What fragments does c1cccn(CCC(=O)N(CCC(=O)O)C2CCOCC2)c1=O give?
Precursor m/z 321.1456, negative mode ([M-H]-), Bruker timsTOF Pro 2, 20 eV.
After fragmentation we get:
mass/charge = 94.0291 154.0870 172.0975 226.1082 249.1252
Int. = 19.9 34.3 9.6 100.0 2.1
ann = [C5H4NO-] [C8H12NO2-] [C8H14NO3-] [C11H16NO4-] [C13H17N2O3-]
Collision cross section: 187.9
